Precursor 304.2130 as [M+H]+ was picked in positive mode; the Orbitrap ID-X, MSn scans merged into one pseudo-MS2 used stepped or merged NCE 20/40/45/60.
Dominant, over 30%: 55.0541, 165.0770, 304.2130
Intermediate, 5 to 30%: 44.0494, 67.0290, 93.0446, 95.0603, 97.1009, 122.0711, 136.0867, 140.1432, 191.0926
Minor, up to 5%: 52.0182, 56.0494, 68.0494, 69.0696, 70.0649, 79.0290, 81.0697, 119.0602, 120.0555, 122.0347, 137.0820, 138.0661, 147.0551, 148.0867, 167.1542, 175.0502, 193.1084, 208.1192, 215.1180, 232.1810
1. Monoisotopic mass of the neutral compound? 303.2059
2. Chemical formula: C16H25N5O
3. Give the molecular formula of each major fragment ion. 191.0926 C9H11N4O+; 165.0770 C7H9N4O+; 140.1432 C9H18N+; 122.0711 C6H8N3+; 55.0541 C4H7+
4. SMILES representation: NC(=O)c1cc(N2CCN(CC3CCCCC3)CC2)ncn1
